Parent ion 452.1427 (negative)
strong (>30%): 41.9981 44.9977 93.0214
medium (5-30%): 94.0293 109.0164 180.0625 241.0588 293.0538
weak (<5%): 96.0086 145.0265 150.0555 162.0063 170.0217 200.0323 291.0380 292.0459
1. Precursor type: [M+HCOO]-
2. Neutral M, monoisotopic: 407.1457
3. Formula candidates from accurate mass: C17H21N5O7 (+1.0 ppm), C26H21N3S (-2.8 ppm), C20H20F3N3O3 (-2.9 ppm), C10H24ClF2N9O2S (+3.6 ppm), C12H21F4N5O6 (+4.2 ppm); 76 CHNOPSFCl formulas within 5 ppm
4. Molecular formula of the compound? C20H20F3N3O3
5. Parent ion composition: C21H21F3N3O5-
6. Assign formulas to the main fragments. 94.0293 C5H4NO-; 93.0214 C5H3NO-; 41.9981 CNO-
7. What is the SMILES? CC(C)Oc1cncc(C(=O)N2CCNC(=O)C2c2ccc(C(F)(F)F)cc2)c1
8. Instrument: Orbitrap ID-X
9. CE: NCE 60%
